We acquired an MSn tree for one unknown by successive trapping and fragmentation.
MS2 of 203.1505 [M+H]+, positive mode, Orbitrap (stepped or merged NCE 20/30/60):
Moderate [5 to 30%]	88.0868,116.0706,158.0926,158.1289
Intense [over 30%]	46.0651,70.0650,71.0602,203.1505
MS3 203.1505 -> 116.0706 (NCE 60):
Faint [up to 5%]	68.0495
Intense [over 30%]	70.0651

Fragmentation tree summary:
C8H19N4O2+ -(C3H9N3)-> C5H10NO2+
Q: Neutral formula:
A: C8H18N4O2
Q: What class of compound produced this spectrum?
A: Organic acids and derivatives > Carboxylic acids and derivatives > Amino acids, peptides, and analogues
Q: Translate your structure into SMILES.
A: CN(C)C(N)=NCCCC(N)C(=O)O
Q: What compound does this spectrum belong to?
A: (2S)-2-amino-5-[(N,N-dimethylcarbamimidoyl)amino]pentanoic acid
